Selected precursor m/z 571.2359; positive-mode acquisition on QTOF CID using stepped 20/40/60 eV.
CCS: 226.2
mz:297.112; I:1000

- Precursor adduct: [2M+Na]+
- Elemental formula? C14H15FN4O
- Formula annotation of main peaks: 297.112 C14H15FN4NaO+
